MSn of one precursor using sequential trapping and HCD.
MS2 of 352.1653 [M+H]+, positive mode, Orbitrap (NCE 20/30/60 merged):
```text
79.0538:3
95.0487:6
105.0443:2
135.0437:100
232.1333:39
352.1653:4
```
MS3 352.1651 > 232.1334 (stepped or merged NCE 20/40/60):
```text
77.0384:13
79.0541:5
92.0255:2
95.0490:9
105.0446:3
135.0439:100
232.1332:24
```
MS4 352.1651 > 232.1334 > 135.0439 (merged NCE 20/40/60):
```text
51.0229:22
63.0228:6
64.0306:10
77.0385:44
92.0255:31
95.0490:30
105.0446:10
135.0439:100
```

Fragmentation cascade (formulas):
C20H22N3O3+ -(C6H4N2O)-> C14H18NO2+ -(C6H11N)-> C8H7O2+
{"formula": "C20H21N3O3", "smiles": "COc1ccccc1C(=O)N1CCCC(COc2cc(C#N)ccn2)C1"}
